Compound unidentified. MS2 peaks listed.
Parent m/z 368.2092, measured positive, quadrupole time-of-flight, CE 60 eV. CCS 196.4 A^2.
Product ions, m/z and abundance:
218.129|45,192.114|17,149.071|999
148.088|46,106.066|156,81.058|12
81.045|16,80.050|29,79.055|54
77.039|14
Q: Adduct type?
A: [M+H]+
Q: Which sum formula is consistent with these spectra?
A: C20H25N5O2
Q: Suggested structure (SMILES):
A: Cn1nc(C(=O)N2CCN(C(C(N)=O)c3ccccc3)CC2)cc1C1CC1
